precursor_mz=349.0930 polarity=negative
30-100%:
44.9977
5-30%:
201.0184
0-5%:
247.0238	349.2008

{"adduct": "[M+HCOO]-", "candidate_formulas": "C16H16O6 (+0.4 ppm), C14H18F2O3S (+1.1 ppm), C10H22Cl2N2O4 (-2.8 ppm), C11H17ClN4O4 (+3.2 ppm); 31 CHNOPSFCl formulas within 5 ppm", "formula": "C16H16O6", "class": "Phenylpropanoids and polyketides / Coumarins and derivatives", "groups": "alcohol; benzene ring; furan", "smiles": "c1cc2c(OCC(O)C(C)(C)O)c3ccoc3cc2oc1=O", "name": "Oxypeucedanin", "reported_from": "Prangos pabularia, Prangos latiloba, Prangos bucharica and others", "instrument": "Orbitrap ID-X", "collision_energy": "NCE 20"}
